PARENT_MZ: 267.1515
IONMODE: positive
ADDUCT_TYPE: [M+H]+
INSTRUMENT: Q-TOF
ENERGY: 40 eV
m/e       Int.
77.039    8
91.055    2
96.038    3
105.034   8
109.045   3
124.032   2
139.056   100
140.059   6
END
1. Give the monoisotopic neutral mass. 266.1431
2. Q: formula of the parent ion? C14H20FN2O2+
3. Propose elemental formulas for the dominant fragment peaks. 139.056 C8H8FO+
4. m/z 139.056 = C8H8FO+
5. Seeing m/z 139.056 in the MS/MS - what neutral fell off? C6H12N2O
6. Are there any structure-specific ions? 109.045 = fluorobenzyl
7. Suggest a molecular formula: C14H19FN2O2
8. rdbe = 6
9. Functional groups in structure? lactam; methoxy; secondary amine; benzene ring; aryl fluoride
10. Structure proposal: COc1ccc(CNC2CCCCNC2=O)cc1F
